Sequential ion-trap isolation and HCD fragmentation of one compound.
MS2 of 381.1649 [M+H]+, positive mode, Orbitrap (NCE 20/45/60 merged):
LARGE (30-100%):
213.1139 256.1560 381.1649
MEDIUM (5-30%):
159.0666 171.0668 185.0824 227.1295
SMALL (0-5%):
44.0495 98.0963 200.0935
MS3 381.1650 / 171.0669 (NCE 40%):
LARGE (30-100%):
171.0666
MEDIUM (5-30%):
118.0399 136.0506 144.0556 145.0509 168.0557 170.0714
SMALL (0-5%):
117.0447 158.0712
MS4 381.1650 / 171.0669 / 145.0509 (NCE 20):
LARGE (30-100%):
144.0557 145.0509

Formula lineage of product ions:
C17H20F3N6O+, minus C8H13F3N2O gives C9H7N4+, minus C2H2 gives C7H5N4+
{"formula": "C17H19F3N6O", "name": "Upadacitinib", "smiles": "CCC1CN(C(=O)NCC(F)(F)F)CC1c1cnc2cnc3[nH]ccc3n12"}
